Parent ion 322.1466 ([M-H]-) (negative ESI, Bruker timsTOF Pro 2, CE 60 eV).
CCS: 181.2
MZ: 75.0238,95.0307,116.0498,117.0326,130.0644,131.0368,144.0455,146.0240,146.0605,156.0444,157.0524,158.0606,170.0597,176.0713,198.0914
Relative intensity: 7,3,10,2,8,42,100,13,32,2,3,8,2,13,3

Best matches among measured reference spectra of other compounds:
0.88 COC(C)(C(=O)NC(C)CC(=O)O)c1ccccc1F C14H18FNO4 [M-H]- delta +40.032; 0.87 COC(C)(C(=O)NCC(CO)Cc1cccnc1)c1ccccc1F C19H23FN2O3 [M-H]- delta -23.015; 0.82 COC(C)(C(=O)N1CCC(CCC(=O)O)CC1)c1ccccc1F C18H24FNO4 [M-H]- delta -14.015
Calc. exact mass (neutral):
323.1533
Write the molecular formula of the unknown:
C17H22FNO4
Main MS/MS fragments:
176.0713 C10H10NO2-, 146.0605 C9H8NO-, 144.0455 C9H6NO-
Which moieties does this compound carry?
carboxylic acid; amide; methoxy; benzene ring; piperidine; aryl fluoride
Resolved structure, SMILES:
COC(C)(C(=O)N1CCC(CC(=O)O)CC1)c1ccccc1F
What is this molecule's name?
2-{1-[2-(2-fluorophenyl)-2-methoxypropanoyl]piperidin-4-yl}acetic acid
